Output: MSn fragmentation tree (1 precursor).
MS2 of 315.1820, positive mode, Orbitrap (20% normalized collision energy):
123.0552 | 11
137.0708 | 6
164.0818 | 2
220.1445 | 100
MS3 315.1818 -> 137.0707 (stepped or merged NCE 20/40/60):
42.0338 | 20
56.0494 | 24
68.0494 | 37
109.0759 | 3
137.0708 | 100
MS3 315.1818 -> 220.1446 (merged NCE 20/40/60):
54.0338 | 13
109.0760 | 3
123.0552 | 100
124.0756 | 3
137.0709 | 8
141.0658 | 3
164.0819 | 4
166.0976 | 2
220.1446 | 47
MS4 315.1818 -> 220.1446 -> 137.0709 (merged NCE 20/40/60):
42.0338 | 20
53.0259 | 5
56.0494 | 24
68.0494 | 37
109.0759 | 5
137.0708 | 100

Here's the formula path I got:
C17H23N4O2+ -(C10H14N2O)-> C7H9N2O+
C17H23N4O2+ -(C5H5NO)-> C12H18N3O+ -(C5H9N)-> C7H9N2O+
Q: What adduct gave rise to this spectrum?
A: [M+H]+
Q: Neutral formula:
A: C17H22N4O2
Q: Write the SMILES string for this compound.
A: Cc1cc(C(=O)N2CCCC(COc3ccncc3)C2)n(C)n1
